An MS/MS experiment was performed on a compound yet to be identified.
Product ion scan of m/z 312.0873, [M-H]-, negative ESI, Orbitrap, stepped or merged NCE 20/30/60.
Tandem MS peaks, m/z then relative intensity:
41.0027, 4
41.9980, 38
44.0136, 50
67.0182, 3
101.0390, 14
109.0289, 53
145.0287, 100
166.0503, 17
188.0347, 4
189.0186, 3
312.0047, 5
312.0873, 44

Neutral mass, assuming [M-H]-: 312.0873 + 1.0073 = 313.0946 Da.
There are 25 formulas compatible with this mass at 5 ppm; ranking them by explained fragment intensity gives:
C12H16ClN5O3 +1.3 ppm, 100%
C17H15NO5 -1.4 ppm, 100%
C11H16N5O4P +1.9 ppm, 100%
C10H12FN7O4 +3.5 ppm, 100%
C10H15N7O3S -3.6 ppm, 100%
Rather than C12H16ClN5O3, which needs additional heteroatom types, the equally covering C17H15NO5 is selected (-1.4 ppm, RDBE 11).
My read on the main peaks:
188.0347 C10H6NO3-, loss of C7H8O2
166.0503 C8H8NO3-, loss of C9H6O2
145.0287 C9H5O2-, loss of C8H9NO3
109.0289 C6H5O2-, loss of C11H9NO3
101.0390 C8H5-, loss of C9H9NO5
67.0182 C4H3O-, loss of C13H11NO4
44.0136 CH2NO-, loss of C16H12O4
41.9980 CNO-, loss of C16H14O4; cyanate
41.0027 C2HO-, loss of C15H13NO4
Fragment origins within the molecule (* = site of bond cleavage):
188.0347 *NC(=O)c1cc(=O)c2ccccc2o1
166.0503 *C(=O)NCCC(O)c1ccco1
145.0287 *c1cc(=O)c2ccccc2o1
109.0289 *CC(O)c1ccco1
Verdict: O=C(NCCC(O)c1ccco1)c1cc(=O)c2ccccc2o1 (formula C17H15NO5).
